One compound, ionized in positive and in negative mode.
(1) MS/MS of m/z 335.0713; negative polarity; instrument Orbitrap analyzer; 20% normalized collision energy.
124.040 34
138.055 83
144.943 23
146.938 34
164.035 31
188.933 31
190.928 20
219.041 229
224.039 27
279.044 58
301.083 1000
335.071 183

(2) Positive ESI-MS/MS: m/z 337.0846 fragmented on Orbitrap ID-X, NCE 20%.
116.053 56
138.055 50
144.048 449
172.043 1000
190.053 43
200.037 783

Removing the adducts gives 336.0786 from 335.0713 as [M-H]-; 336.0773 from 337.0846 as [M+H]+.
{"formula": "C15H16N2O5S", "fragments": "from the [M-H]- precursor, 301.083 C15H13N2O5-; 279.044 C12H11N2O4S-; 219.041 C10H7N2O4-; 138.055 C7H8NO2-; 124.040 C6H6NO2-", "smiles": "CC1SC(C)C(=O)N(CC(=O)Nc2ccc3c(c2)OCO3)C1=O"}
